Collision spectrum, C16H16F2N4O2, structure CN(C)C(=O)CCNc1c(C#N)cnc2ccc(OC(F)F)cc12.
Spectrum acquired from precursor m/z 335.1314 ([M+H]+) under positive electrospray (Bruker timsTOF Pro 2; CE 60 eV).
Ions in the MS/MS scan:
strong (>30%): 248.063 198.067 181.064 72.045
medium (5-30%): 197.059 180.056 170.072 154.053
